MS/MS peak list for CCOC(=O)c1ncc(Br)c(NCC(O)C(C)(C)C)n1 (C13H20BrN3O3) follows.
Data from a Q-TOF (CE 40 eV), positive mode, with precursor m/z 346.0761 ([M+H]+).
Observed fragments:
| Mass | Relative intensity (%) |
| :--- | :--- |
| 171.9514 | 27 |
| 172.9357 | 21 |
| 173.9666 | 11 |
| 183.9512 | 100 |
| 185.9667 | 45 |
| 189.9621 | 28 |
| 197.9669 | 32 |
| 199.9463 | 8 |
| 199.9827 | 13 |
| 201.9619 | 24 |
| 211.9461 | 44 |
| 229.9573 | 19 |
| 254.0294 | 18 |
| 256.0448 | 7 |
| 257.9881 | 15 |
| 274.0554 | 12 |
CCS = 173.2
